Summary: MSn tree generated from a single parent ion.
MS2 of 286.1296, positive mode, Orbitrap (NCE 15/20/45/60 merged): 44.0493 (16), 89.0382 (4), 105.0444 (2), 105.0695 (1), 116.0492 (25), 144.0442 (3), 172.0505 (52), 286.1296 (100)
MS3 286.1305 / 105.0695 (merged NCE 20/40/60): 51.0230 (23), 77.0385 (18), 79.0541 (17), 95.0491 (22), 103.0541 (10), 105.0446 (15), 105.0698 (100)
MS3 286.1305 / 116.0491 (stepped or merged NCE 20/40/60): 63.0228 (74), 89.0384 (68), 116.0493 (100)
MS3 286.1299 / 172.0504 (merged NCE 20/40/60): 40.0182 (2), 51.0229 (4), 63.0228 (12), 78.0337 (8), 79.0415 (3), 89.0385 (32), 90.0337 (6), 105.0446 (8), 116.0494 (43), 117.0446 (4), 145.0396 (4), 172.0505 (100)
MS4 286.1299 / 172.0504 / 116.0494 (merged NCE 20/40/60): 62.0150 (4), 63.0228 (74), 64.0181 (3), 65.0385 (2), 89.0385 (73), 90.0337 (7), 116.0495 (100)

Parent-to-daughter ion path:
C14H16N5O2+, minus C5H10N2O gives C9H6N3O+, minus CN2O gives C8H6N+
1. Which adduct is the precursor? [M+H]+
2. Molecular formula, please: C14H15N5O2
3. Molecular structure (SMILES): O=C1CN(C(=O)c2cn[nH]c2-c2ccncc2)CCCN1
